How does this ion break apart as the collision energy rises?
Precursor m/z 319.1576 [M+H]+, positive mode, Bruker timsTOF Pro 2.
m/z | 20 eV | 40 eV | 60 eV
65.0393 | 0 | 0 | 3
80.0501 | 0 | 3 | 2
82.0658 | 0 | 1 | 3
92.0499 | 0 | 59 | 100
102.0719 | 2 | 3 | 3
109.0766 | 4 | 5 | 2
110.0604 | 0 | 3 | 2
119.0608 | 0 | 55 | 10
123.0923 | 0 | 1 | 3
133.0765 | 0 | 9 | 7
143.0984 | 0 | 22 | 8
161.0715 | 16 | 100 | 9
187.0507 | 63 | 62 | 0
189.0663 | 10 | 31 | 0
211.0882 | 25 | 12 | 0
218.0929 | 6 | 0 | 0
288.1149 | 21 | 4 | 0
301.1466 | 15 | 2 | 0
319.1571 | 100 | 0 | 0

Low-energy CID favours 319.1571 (C16H20FN4O2+), whereas high-energy CID favours 92.0499 (C6H6N+).
1. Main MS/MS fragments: 301.1466 C16H18FN4O+, 288.1149 C15H15FN3O2+, 189.0663 C10H9N2O2+, 187.0507 C10H7N2O2+, 161.0715 C9H9N2O+, 143.0984 C7H12FN2+, 119.0608 C7H7N2+, 92.0499 C6H6N+
2. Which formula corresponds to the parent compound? C16H19FN4O2
3. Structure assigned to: 3-[(2S,4S)-4-fluoro-2-[(methylamino)methyl]pyrrolidine-1-carbonyl]-7-methyl-4H-pyrido[1,2-a]pyrimidin-4-one
4. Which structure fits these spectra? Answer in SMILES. CNCC1CC(F)CN1C(=O)c1cnc2ccc(C)cn2c1=O
